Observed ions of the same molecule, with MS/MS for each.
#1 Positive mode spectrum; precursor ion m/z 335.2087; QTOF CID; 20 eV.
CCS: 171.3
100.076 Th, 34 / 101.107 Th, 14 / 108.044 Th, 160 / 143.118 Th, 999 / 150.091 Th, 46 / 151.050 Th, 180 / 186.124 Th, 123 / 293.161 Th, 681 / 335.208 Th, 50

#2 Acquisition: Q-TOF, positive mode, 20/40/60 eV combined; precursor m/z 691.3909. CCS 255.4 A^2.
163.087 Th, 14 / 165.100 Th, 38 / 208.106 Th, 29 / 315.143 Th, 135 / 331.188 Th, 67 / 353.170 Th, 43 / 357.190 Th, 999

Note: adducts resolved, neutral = 334.2014 from 335.2087 as [M+H]+, 334.2008 from 691.3909 as [2M+Na]+.
Determine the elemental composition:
C17H26N4O3
Fragment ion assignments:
from the [2M+Na]+ precursor, 357.190 C17H26N4NaO3+; 315.143 C14H20N4NaO3+; 165.100 C7H14N2NaO+
Name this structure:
4-acetyl-N-{[2-(propan-2-yloxy)pyridin-3-yl]methyl}-1,4-diazepane-1-carboxamide
Report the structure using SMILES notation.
CC(=O)N1CCCN(C(=O)NCc2cccnc2OC(C)C)CC1
